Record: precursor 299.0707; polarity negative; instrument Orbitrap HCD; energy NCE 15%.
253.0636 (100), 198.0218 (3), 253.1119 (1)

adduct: [M+HCOO]-
candidate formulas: C11H14N2O3S (-0.1 ppm), C9H16F2N2S2 (+0.8 ppm), C9H8F2N6O (-1.1 ppm), C14H10F4 (+2.5 ppm), C6H15ClN6OS (+3.3 ppm); 13 CHNOPSFCl formulas within 5 ppm
formula: C11H14N2O3S
precursor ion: C12H15N2O5S-
groups: amide, sulfonamide, benzene ring
smiles: Cc1ccc(S(=O)(=O)NC2CC2)cc1C(N)=O
